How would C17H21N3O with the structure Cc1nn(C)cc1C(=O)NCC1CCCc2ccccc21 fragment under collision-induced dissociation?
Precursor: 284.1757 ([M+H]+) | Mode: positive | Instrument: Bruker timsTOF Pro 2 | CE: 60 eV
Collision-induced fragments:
abundant [over 30%]	115.055 / 91.055 / 123.056 / 117.071 / 105.070 / 129.071 / 130.078 / 128.063
CCS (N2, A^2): 166.3
